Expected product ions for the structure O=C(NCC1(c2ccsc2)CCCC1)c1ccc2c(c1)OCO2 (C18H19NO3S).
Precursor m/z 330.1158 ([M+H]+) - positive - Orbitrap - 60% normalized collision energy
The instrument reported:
strong (>30%): 149.0231 [C8H5O3+]
medium (5-30%): 97.0103 [C5H5S+] 121.0281 [C7H5O2+] 65.0383 [C5H5+]
weak (<5%): 139.0387
